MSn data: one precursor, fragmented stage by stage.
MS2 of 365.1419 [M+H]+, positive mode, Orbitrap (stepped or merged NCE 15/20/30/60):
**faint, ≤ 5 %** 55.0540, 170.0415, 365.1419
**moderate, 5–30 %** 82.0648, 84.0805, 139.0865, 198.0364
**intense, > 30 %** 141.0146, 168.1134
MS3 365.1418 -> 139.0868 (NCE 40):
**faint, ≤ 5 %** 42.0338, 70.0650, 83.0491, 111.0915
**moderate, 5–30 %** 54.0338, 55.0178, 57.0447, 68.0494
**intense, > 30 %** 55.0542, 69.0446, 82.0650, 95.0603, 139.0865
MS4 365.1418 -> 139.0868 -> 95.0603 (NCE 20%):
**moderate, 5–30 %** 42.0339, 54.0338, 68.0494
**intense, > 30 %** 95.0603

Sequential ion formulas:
C17H19F2N4O3+ -(C10H8F2N2O2)-> C7H11N2O+ -(C2H4O)-> C5H7N2+
Neutral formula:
C17H18F2N4O3
Inferred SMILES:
Cc1noc(C2CCCN(C(=O)CNC(=O)c3ccc(F)c(F)c3)C2)n1
